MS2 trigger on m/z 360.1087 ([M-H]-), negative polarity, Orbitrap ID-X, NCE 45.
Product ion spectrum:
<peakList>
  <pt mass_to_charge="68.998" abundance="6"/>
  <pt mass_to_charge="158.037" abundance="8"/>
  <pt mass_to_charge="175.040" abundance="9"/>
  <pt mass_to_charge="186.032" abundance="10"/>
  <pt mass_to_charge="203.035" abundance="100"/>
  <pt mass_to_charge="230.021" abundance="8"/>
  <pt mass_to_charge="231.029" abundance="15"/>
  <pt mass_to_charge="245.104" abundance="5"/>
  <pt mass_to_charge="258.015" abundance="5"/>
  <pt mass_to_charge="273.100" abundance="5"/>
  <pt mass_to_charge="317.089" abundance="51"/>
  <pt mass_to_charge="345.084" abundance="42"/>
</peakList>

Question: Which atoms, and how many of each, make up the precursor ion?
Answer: C18H18NO7-
Question: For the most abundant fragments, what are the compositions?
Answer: 345.084 C17H15NO7-; 317.089 C16H15NO6-; 203.035 C11H7O4-
Question: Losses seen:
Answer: CH3 (a methyl radical) to 345.084
Question: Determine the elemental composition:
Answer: C18H19NO7
Question: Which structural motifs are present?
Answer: amide; aldehyde; phenol; methoxy; benzene ring; morpholine
Question: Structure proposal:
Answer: COc1cc2c(C)c(CC(=O)N3CCOCC3)c(=O)oc2c(C=O)c1O
